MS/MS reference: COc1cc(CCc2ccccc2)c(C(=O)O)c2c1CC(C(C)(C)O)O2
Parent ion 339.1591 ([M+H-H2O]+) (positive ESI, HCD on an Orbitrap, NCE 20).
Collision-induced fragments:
(105.0699 16%) C8H9+
(267.1017 58%) C17H15O3+
(279.1018 25%) C18H15O3+
(293.1542 7%) C20H21O2+
(295.1706 3%) C20H23O2+
(297.1123 5%) C18H17O4+
(321.1486 69%) C21H21O3+
(339.1591 100%) C21H23O4+
